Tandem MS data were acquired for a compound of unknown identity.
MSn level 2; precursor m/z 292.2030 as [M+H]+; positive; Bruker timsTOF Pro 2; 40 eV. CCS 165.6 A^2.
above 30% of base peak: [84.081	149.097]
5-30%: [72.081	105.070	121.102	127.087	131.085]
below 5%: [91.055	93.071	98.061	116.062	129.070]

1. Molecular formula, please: C16H25N3O2
2. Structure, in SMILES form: c1(CCNC(=O)NCCC2(N)CC2)cc(C)c(O)c(C)c1
3. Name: 3-[2-(1-aminocyclopropyl)ethyl]-1-[2-(4-hydroxy-3,5-dimethylphenyl)ethyl]urea
